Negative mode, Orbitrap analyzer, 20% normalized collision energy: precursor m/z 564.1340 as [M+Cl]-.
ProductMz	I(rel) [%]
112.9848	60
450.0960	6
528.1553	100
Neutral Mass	529.1647
Candidate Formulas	C26H29Cl2N5O3 (-0.3 ppm), C23H28N7O4PS (-2.9 ppm), C18H34F3NO9S2 (+3.6 ppm); 229 CHNOPSFCl formulas within 5 ppm
Formula	C26H29Cl2N5O3
Smiles	COc1cc(Nc2c(C#N)cnc3cc(OCCCN4CCN(C)CC4)c(OC)cc23)c(Cl)cc1Cl
Name	Bosutinib
